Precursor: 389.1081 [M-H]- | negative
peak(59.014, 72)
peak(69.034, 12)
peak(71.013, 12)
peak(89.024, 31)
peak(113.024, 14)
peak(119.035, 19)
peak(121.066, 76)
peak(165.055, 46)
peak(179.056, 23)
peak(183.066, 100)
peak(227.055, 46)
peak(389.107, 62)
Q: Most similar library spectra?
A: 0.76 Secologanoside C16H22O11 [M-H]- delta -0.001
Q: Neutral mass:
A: 390.1162
Q: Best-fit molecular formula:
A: C16H22O11
Q: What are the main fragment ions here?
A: 227.055 C10H11O6-, 183.066 C9H11O4-, 165.055 C9H9O3-, 121.066 C8H9O-, 59.014 C2H3O2-
Q: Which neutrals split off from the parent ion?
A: C6H10O5 (an anhydrohexose) to 227.055
Q: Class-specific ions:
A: 113.024 = hexuronic-acid or hexose ring fragment, 59.014 = acetate or sugar cross-ring ion
Q: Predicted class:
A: Organic oxygen compounds > Organooxygen compounds
Q: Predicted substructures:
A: carboxylic acid, lactone, alcohol, glycoside
Q: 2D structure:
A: CC1OC(=O)CC2C(C(=O)O)=COC(OC3OC(CO)C(O)C(O)C3O)C12
Q: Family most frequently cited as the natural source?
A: Oleaceae
Q: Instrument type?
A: Orbitrap ID-X
Q: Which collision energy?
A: 20% (normalized)
